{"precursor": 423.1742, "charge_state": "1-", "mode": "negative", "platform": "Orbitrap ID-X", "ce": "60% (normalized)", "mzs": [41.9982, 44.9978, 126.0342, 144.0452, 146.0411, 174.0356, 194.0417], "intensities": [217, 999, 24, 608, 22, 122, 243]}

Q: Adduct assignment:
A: [M+HCOO]-
Q: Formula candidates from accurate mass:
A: C20H24F2N2O3 (+1.3 ppm), C17H31ClN2O3S (+4.2 ppm), C20H27FN2O2S (-4.6 ppm); 40 CHNOPSFCl formulas within 5 ppm
Q: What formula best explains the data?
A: C20H24F2N2O3
Q: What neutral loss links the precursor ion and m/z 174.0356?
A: C11H20FNO4
Q: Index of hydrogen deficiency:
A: 9
Q: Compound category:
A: Organoheterocyclic compounds > Quinolines and derivatives > Quinoline carboxamides
Q: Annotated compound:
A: HPGDS inhibitor 2
Q: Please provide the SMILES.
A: CC(C)(O)C1CCC(NC(=O)c2cnc3cc(OC(F)F)ccc3c2)CC1
